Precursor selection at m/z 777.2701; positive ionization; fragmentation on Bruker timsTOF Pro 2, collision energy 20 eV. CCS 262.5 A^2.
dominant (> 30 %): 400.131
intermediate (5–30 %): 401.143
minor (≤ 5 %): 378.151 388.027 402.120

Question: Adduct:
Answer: [2M+Na]+
Question: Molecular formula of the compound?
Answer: C18H23N3O4S
